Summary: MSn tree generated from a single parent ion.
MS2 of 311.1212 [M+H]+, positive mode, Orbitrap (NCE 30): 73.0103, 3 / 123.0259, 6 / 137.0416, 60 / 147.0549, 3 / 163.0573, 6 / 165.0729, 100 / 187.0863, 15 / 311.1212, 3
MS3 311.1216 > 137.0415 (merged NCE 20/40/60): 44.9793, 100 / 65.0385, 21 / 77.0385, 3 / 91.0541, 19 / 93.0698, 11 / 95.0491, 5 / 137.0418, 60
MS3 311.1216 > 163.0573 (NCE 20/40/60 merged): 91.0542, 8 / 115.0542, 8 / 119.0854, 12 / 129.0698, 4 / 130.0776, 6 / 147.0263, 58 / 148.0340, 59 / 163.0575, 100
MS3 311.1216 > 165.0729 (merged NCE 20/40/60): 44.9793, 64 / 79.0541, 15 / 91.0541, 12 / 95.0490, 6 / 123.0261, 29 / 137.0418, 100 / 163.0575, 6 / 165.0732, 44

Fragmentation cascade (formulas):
C18H19N2OS+ -(C10H10N2O)-> C8H9S+
C18H19N2OS+ -(C8H8N2O)-> C10H11S+
C18H19N2OS+ -(C8H6N2O)-> C10H13S+
Neutral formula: C18H18N2OS
Structure, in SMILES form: Cc1ccc(SCCCn2cnc3ccccc3c2=O)cc1
